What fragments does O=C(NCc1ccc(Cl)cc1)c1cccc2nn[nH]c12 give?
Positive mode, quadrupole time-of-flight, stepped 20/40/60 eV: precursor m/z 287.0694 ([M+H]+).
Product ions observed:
strong (>30%): 125.016 [C7H6Cl+]
medium (5-30%): 89.039 [C7H5+] 99.000
weak (<5%): 146.035 [C7H4N3O+]
